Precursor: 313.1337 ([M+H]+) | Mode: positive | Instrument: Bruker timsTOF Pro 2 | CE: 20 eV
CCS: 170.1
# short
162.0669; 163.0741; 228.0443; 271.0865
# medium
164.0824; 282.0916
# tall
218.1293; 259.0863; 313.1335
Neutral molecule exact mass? 312.1256
Formula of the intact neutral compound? C13H20N4O3S
Losses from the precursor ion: CH5N (methylamine) to 282.0916
Propose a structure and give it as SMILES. CNS(=O)(=O)C1CCN(c2nccnc2OC2CCC2)C1
